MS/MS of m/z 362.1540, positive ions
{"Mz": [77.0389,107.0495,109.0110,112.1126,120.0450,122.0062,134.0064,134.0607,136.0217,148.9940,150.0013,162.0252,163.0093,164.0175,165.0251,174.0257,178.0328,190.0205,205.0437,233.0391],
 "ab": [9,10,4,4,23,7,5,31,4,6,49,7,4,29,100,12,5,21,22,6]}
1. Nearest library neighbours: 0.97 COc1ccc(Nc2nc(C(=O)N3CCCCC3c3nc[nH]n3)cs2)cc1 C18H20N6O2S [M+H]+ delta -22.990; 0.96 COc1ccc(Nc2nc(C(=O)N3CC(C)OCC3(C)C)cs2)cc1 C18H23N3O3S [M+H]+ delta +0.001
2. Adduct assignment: [M+H]+
3. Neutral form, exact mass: 361.1460
4. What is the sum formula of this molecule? C18H23N3O3S
5. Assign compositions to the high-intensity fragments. 165.0251 C8H7NOS+, 164.0175 C8H6NOS+, 150.0013 C7H4NOS+
6. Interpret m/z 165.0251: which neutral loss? C10H17N2O2
7. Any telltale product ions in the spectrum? 77.0389 = phenyl
8. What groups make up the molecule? amide; alcohol; methoxy; aniline nitrogen; benzene ring; pyrrolidine; thiazole
9. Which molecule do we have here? 2-(1-{2-[(4-methoxyphenyl)amino]-1,3-thiazole-4-carbonyl}pyrrolidin-2-yl)propan-2-ol
10. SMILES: C1CCC(C(C)(C)O)N1C(=O)c1csc(Nc2ccc(OC)cc2)n1
11. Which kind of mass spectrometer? Bruker timsTOF Pro 2
12. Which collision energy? 60 eV
13. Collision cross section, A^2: 189.9
